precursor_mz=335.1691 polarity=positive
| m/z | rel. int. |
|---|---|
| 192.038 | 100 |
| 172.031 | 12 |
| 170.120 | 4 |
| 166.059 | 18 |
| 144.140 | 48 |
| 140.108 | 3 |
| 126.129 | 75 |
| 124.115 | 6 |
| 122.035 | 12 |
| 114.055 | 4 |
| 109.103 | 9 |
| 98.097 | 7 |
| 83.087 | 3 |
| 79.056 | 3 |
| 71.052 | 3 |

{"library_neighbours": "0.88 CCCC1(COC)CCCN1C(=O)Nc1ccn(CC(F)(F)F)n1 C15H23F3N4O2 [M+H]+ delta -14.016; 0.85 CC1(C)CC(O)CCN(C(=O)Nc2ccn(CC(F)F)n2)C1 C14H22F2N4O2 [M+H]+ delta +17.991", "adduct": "[M+H]+", "neutral_mass": "334.1617", "candidate_formulas": "C14H21F3N4O2 (+0.5 ppm), C12H26N6OS2 (+2.6 ppm), C17H20F2N4O (+3.9 ppm), C14H27ClN4OS (+7.2 ppm); 36 CHNOPSFCl formulas within 10 ppm", "formula": "C14H21F3N4O2", "fragments": "166.059 C5H7F3N3+; 144.140 C8H18NO+; 126.129 C8H16N+; 122.035 C5H4N3O+; 109.103 C8H13+", "smiles": "CCC1(CO)CCCN(C(=O)Nc2ccn(CC(F)(F)F)n2)C1", "instrument": "Bruker timsTOF Pro 2", "collision_energy": "40 eV", "ccs": "171.8"}
